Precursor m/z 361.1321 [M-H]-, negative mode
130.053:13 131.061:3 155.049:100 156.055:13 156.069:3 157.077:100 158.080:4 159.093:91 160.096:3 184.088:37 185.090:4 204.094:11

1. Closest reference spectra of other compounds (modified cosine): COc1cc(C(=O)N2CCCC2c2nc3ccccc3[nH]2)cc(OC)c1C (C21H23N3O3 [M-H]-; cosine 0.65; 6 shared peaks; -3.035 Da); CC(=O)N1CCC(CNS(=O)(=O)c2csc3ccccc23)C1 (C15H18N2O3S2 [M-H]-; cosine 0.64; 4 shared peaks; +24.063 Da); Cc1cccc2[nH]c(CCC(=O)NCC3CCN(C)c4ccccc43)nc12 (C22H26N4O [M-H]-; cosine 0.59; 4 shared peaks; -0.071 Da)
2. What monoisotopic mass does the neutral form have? 362.1390
3. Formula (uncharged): C17H19FN4O4
4. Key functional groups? carboxylic acid, amide, benzene ring, morpholine, aryl fluoride
5. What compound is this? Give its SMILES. CCCc1nc(C(=O)N2CCOC(C(=O)O)C2)nn1-c1ccccc1F
6. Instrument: Bruker timsTOF Pro 2
7. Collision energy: 40 eV
8. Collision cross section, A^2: 183.2
